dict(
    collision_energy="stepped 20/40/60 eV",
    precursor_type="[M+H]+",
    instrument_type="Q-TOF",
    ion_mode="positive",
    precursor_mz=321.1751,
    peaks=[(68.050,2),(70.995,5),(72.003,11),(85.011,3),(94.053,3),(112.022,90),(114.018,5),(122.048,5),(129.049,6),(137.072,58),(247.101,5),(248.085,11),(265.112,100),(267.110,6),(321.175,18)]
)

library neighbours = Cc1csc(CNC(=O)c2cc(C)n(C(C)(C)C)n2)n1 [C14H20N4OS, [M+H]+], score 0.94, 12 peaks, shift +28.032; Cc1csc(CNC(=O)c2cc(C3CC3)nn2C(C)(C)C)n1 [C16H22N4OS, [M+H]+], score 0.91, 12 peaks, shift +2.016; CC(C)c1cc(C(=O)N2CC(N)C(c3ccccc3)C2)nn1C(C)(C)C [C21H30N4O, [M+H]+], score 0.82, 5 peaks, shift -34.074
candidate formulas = C16H24N4OS (+2.3 ppm), C13H22F2N4O3 (+5.7 ppm), C8H23ClF2N8O (+8.4 ppm); 27 CHNOPSFCl formulas within 10 ppm
formula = C16H24N4OS
fragments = 265.112 C12H17N4OS+, 137.072 C7H9N2O+, 112.022 C5H6NS+
smiles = Cc1csc(CNC(=O)c2cc(C(C)C)n(C(C)(C)C)n2)n1
